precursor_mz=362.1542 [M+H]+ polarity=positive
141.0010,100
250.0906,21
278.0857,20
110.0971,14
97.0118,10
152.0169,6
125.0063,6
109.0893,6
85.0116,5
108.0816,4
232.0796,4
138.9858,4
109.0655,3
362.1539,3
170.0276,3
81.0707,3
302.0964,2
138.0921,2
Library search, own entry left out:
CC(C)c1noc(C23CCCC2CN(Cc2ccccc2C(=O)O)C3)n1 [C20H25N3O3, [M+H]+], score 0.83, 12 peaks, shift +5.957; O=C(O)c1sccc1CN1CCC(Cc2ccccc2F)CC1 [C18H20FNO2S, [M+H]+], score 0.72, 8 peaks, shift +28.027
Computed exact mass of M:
361.1460
Best-fit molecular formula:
C18H23N3O3S
Functional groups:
carboxylic acid, tertiary amine, pyrrolidine, thiophene
Annotation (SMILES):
CC(C)c1noc(C23CCCC2CN(Cc2ccsc2C(=O)O)C3)n1
MS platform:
Bruker timsTOF Pro 2
CE:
40 eV
CCS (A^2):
181.4
